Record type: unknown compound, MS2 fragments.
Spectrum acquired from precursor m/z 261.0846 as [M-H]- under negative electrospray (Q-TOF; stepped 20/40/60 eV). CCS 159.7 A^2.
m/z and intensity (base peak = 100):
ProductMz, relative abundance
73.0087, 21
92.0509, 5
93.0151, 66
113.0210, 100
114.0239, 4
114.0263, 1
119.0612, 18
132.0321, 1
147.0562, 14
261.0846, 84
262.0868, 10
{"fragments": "147.0562 C8H7N2O-; 119.0612 C7H7N2-; 113.0210 C6H3F2-; 93.0151 C6H2F-; 92.0509 C6H6N-; 73.0087 C6H-", "formula": "C14H12F2N2O", "groups": "amide, benzene ring, pyridine, aryl fluoride", "smiles": "Cc1ccc(CNC(=O)c2ccc(F)c(F)c2)cn1"}
